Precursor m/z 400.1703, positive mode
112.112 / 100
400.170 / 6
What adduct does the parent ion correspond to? [M+H]+. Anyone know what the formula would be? C18H26FN3O4S. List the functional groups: carboxylic acid; tertiary amine; sulfonamide; benzene ring; piperidine; piperazine; aryl fluoride. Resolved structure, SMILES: CN1CCCCC1CN1CCN(S(=O)(=O)c2cc(F)cc(C(=O)O)c2)CC1. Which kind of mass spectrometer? Orbitrap ID-X. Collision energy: 30% (normalized).
